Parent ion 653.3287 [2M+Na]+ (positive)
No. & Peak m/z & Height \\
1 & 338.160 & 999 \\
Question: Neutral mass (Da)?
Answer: 315.1695
Question: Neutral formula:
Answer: C16H21N5O2
Question: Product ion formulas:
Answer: 338.160 C16H21N5NaO2+
Question: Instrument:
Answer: Bruker timsTOF Pro 2
Question: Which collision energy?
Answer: 20 eV
Question: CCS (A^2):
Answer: 255.4
